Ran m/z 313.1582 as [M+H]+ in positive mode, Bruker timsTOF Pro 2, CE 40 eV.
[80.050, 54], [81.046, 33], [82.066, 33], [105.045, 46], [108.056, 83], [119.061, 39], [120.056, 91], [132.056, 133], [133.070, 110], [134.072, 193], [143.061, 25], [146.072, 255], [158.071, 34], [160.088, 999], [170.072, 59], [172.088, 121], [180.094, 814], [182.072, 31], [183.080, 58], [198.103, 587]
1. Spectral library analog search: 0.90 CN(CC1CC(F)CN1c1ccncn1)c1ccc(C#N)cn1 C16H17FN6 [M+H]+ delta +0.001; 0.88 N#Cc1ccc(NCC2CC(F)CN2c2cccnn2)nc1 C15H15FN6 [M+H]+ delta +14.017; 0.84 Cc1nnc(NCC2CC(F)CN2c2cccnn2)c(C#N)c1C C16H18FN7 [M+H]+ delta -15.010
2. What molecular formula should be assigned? C16H17FN6
3. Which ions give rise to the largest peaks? 198.103 C12H12N3+, 180.094 C9H11FN3+, 160.088 C9H10N3+, 146.072 C8H8N3+, 134.072 C7H8N3+
4. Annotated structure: CN(CC1CC(F)CN1c1cccnn1)c1ccc(C#N)cn1
